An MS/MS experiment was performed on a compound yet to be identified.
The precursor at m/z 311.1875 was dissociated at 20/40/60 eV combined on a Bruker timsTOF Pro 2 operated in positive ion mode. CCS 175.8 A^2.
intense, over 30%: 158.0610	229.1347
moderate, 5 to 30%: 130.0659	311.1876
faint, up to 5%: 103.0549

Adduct [M+H]+ -> M = 311.1875 - 1.0073 = 310.1802 Da
A 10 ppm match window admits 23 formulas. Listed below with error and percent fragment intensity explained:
C10H24ClFN8 +1.9 ppm, 90%
C18H22N4O +2.8 ppm, 100%
C8H20F2N10O +4.1 ppm, 98%
C10H26N6O3S +4.9 ppm, 35%
C11H19FN10 +7.8 ppm, 10%
Tie-break: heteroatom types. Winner C18H22N4O (+2.8 ppm, RDBE 10); runner-up C8H20F2N10O needs more element kinds.
So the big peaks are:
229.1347 C14H17N2O+, loss of C4H6N2
158.0610 C10H8NO+, loss of C8H15N3
130.0659 C9H8N+, loss of C9H15N3O; indolylmethyl (quinolinium)
This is 2-methyl-N-[2-methyl-3-(2-methyl-1H-imidazol-1-yl)propyl]-1H-indole-3-carboxamide (C18H22N4O): Cc1[nH]c2ccccc2c1C(=O)NCC(C)Cn1ccnc1C
